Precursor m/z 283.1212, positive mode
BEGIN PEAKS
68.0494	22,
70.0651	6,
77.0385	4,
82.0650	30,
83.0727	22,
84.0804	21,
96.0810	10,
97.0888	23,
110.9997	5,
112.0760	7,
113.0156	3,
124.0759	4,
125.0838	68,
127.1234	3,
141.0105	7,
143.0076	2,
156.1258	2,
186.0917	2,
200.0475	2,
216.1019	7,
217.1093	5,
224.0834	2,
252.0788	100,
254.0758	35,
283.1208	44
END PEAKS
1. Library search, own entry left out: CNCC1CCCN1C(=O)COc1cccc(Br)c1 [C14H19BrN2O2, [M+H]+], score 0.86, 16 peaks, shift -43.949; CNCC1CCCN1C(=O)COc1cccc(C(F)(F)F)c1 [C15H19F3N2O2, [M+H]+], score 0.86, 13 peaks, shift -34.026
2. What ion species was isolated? [M+H]+
3. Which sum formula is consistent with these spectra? C14H19ClN2O2
4. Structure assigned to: 2-(2-chlorophenoxy)-1-{2-[(methylamino)methyl]pyrrolidin-1-yl}ethan-1-one
5. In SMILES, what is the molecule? CNCC1CCCN1C(=O)COc1ccccc1Cl
6. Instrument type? Bruker timsTOF Pro 2
7. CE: 20/40/60 eV combined
8. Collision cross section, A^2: 163.2
